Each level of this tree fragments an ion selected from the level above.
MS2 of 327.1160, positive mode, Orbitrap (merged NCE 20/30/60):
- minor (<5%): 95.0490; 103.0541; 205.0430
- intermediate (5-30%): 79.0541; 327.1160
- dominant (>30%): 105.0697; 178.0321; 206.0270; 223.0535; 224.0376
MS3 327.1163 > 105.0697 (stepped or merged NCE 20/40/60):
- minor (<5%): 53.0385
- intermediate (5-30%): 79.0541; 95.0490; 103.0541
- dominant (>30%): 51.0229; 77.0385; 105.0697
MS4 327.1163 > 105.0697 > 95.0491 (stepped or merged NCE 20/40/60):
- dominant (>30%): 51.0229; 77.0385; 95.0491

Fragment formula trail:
C18H19N2O2S+ -(C10H10N2O2S)-> C8H9+
1. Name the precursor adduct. [M+H]+
2. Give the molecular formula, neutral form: C18H18N2O2S
3. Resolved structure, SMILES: Cc1sc2ccn(C)c(=O)c2c1C(=O)NC(C)c1ccccc1
4. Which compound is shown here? 2,5-DIMETHYL-4-OXO-N-(1-PHENYLETHYL)-4H,5H-THIENO[3,2-C]PYRIDINE-3-CARBOXAMIDE
